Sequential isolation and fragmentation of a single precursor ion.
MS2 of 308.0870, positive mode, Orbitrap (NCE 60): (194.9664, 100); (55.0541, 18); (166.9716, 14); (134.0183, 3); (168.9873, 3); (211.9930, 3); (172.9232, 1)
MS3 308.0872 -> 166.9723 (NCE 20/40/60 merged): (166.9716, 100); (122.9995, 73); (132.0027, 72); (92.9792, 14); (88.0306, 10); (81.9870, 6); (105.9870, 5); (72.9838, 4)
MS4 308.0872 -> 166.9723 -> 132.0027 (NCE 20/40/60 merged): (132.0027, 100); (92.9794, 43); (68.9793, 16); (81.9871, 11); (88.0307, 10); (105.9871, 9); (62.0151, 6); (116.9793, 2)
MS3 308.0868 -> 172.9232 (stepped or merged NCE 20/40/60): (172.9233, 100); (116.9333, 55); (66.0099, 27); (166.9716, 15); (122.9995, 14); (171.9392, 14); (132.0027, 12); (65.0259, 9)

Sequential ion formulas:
C16H19ClNOS+ -(C8H15NO)-> C8H4ClS+ -(Cl)-> C8H4S+
{"adduct": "[M+H]+", "formula": "C16H18ClNOS", "smiles": "CC1CCCC(C)N1C(=O)c1sc2ccccc2c1Cl"}
